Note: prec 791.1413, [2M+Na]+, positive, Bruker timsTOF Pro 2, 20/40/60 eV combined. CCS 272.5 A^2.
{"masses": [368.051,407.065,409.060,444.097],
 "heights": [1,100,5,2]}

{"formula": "C17H15F3N2O3S"}
